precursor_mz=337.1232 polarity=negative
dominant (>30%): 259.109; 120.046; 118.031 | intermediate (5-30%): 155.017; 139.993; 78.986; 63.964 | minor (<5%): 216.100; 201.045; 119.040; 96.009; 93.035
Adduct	[M-H]-
Neutral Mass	338.1300
Candidate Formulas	C16H22N2O4S (+1.3 ppm), C14H24F2N2OS2 (+2.0 ppm), C14H21F3N2O2S (+8.6 ppm); 65 CHNOPSFCl formulas within 10 ppm
Formula	C16H22N2O4S
Fragments	139.993 C6H4O2S-; 120.046 C7H6NO-; 78.986 CH3O2S-
Smiles	CC(NC(=O)C1CCN(C)C(=O)C1)c1ccc(S(C)(=O)=O)cc1
Name	N-[1-(4-methanesulfonylphenyl)ethyl]-1-methyl-2-oxopiperidine-4-carboxamide
Instrument	Bruker timsTOF Pro 2
Collision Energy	60 eV
Ccs	184.3
